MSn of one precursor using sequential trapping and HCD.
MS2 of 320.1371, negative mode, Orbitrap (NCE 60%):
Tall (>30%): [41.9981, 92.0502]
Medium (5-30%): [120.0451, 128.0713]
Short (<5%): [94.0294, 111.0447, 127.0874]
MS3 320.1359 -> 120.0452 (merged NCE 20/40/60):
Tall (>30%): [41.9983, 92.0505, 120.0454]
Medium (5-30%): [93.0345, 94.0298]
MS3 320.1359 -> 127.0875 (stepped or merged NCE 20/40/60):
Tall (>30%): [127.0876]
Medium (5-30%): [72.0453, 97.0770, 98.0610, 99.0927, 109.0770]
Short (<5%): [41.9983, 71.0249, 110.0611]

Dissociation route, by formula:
C14H18N5O4- -(C7H12N4O3)-> C7H6NO-
C14H18N5O4- -(C8H7N3O3)-> C6H11N2O-
Adduct: [M-H]-
Formula: C14H19N5O4
Smiles: [N-]=[N+]=Nc1ccccc1COC(=O)NCCCCC(N)C(=O)O
